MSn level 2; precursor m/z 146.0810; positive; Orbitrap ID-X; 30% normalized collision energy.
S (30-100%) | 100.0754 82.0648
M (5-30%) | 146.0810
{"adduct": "[M+H]+", "formula": "C6H11NO3", "precursor_ion": "C6H12NO3+"}
